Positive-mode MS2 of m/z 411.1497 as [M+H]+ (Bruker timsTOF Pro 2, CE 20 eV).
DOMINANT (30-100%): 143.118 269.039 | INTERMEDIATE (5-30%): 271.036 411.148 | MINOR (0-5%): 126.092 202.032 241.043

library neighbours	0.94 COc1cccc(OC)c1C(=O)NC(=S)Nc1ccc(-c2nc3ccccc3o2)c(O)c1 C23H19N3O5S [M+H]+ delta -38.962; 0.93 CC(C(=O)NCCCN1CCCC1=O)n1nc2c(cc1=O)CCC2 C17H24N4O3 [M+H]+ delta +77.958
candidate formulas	C21H22N4O3S (+2.8 ppm), C12H22N6O10 (+6.5 ppm), C20H27ClF4S (-8.3 ppm); 181 CHNOPSFCl formulas within 10 ppm
formula	C21H22N4O3S
rdbe	13
smiles	O=C(COc1ncnc2scc(-c3ccccc3)c12)NCCCN1CCCC1=O
